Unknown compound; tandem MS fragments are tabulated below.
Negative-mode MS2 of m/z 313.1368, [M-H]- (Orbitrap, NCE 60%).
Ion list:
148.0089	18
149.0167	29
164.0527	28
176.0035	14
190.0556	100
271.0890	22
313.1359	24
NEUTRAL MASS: 314.1453
PRECURSOR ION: C18H21N2OS-
FRAGMENTS: 190.0556 C10H10N2S-; 164.0527 C9H10NS-; 149.0167 C7H5N2S-
FORMULA: C18H22N2OS
RDBE: 9
GROUPS: amide; nitrile; thiophene
SMILES: CC1CCc2c(sc(NC(=O)C3CC4CCC3C4)c2C#N)C1
